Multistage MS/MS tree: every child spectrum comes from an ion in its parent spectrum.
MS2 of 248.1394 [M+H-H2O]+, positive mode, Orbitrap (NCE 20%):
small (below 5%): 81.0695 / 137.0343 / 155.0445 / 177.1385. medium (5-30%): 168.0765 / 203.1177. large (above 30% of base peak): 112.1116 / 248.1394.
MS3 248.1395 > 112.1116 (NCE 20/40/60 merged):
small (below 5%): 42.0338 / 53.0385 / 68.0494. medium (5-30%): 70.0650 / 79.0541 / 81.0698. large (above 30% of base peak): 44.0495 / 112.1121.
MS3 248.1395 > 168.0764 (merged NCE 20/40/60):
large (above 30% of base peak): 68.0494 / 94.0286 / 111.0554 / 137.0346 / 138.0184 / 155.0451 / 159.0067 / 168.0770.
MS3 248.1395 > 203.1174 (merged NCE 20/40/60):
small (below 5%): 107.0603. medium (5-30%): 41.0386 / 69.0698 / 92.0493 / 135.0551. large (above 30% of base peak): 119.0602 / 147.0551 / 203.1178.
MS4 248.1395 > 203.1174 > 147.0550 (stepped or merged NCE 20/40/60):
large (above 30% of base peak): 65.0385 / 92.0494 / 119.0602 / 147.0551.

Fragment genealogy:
C13H18N3O2+ -(C6H4N2O2)-> C7H14N+
C13H18N3O2+ -(C6H8)-> C7H10N3O2+
C13H18N3O2+ -(CH3NO)-> C12H15N2O+ -(C4H8)-> C8H7N2O+
{"formula": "C13H19N3O3", "smiles": "CN(CC1(O)CCCC1)C(=O)c1cc(C(N)=O)c[nH]1"}
